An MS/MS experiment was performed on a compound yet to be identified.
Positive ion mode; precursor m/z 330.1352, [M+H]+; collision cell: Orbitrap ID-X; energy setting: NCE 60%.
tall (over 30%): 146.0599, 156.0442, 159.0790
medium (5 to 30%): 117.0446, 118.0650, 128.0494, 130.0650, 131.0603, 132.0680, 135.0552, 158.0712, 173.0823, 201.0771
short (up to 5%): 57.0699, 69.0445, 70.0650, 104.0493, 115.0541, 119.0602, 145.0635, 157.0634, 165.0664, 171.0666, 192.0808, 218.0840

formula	C19H15N5O
groups	amide; benzene ring; pyridine; imidazole
smiles	O=C(NCc1ccnc(-n2ccnc2)c1)c1cncc2ccccc12
